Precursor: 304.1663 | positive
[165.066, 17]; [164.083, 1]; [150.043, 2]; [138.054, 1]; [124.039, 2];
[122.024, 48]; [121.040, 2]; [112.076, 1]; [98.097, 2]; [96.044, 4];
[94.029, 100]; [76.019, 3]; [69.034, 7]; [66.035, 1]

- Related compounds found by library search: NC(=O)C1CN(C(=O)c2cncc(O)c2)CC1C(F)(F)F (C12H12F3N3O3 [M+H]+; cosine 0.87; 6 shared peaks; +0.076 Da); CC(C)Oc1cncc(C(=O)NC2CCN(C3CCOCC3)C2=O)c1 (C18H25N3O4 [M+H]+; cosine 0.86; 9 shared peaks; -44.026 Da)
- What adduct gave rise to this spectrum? [M+H]+
- If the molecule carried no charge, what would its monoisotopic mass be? 303.1583
- Chemical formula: C16H21N3O3
- How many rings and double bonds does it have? 8
- Translate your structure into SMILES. CC1(C)CN(C(=O)C2CC2)CCN1C(=O)c1cncc(O)c1
- Instrument: Bruker timsTOF Pro 2
- CE: 60 eV
- Collision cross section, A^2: 171.9
